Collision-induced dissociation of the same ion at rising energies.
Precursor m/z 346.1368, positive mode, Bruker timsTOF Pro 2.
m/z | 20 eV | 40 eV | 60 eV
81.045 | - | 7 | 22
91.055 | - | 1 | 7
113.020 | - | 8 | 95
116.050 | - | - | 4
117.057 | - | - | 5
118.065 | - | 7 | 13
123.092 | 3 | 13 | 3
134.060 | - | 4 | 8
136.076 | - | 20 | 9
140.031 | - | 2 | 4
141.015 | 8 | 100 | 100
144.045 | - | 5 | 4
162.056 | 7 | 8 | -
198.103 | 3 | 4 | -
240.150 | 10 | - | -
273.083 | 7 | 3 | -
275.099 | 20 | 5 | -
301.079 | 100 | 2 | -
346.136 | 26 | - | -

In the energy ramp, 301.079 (C16H11F2N2O2+) starts as the base peak and 141.015 (C7H3F2O+) ends as it.
Q: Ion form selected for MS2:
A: [M+H]+
Q: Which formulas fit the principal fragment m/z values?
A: 301.079 C16H11F2N2O2+, 275.099 C15H13F2N2O+, 141.015 C7H3F2O+, 118.065 C8H8N+, 113.020 C6H3F2+, 81.045 C4H5N2+
Q: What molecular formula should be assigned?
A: C18H17F2N3O2
Q: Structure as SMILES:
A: CCNC(=O)N1CCc2ccc(NC(=O)c3ccc(F)c(F)c3)cc21
